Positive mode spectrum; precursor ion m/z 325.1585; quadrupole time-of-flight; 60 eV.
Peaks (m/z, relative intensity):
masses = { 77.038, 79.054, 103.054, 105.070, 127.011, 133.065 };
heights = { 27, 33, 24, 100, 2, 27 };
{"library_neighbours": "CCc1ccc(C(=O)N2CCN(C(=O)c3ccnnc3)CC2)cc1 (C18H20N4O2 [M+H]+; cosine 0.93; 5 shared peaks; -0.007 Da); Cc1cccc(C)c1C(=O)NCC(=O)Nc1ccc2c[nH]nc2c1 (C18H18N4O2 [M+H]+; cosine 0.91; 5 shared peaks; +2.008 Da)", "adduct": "[M+H]+", "candidate_formulas": "C16H24N2O3S (+1.4 ppm), C21H21FO2 (-4.1 ppm), C12H23F2N4O2P (-4.5 ppm), C13H22F2N2O5 (+4.8 ppm); 40 CHNOPSFCl formulas within 10 ppm", "formula": "C16H24N2O3S", "diagnostic_ions": "77.038 = phenyl", "smiles": "Cc1ccc(C(=O)N2CCCCC2CNS(C)(=O)=O)c(C)c1"}
